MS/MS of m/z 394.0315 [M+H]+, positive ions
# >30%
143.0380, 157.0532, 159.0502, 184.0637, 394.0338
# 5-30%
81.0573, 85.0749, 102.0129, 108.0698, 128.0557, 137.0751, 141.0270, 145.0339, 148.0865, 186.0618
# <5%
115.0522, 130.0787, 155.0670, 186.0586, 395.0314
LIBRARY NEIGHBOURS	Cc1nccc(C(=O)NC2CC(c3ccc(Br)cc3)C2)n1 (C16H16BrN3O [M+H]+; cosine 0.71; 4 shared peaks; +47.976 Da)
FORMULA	C17H17BrClN3O
PRECURSOR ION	C17H18BrClN3O+
GROUPS	amide, benzene ring, pyrimidine, aryl chloride, aryl bromide
SMILES	CCc1ncc(Cl)c(C(=O)NC2CC(c3ccc(Br)cc3)C2)n1
INSTRUMENT	Bruker timsTOF Pro 2
COLLISION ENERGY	stepped 20/40/60 eV
CCS	200.3
